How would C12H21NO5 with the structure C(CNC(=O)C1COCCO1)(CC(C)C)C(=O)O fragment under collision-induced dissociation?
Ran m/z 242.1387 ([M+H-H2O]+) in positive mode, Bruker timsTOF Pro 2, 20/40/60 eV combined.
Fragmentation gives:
77.039:31[C6H5+] 83.049:3[C5H7O+] 83.086:6[C6H11+] 87.045:9[C4H7O2+] 91.055:31[C7H7+] 93.070:88[C7H9+] 100.111:7[C6H14N+] 111.081:100[C7H11O+] 116.071:4[C5H10NO2+] 128.107:12[C7H14NO+] 144.067:12[C6H10NO3+] 155.108:16[C9H15O2+] 168.103:3[C9H14NO2+] 242.139:42[C12H20NO4+]
